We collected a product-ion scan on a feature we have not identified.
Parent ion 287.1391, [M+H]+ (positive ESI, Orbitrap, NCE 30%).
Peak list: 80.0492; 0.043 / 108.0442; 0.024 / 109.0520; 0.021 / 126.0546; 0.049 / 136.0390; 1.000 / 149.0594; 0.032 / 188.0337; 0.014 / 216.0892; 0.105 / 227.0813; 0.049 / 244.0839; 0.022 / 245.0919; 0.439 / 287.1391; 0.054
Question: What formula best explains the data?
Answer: C16H18N2O3
Question: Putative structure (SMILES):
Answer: CC(C)Oc1ccccc1NC(=O)c1ccn(C)c(=O)c1
Question: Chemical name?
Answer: 1-methyl-2-oxo-N-[2-(propan-2-yloxy)phenyl]-1,2-dihydropyridine-4-carboxamide
